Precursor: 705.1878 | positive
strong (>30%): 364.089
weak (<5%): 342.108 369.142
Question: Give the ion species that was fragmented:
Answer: [2M+Na]+
Question: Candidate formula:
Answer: C15H14F3N3O3
Question: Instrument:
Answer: Bruker timsTOF Pro 2
Question: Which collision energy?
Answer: 20 eV
Question: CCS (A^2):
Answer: 250.7
